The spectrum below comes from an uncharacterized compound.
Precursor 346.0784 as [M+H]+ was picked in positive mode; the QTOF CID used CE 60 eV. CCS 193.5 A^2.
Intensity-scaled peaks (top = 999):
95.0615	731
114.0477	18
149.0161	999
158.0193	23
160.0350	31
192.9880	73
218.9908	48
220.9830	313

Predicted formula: C17H16ClN3OS. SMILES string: N(C)(Cc1cnn(C)c1)C(=O)c1ccc(-c2ccc(Cl)cc2)s1. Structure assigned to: 5-(4-chlorophenyl)-N-methyl-N-[(1-methyl-1H-pyrazol-4-yl)methyl]thiophene-2-carboxamide.
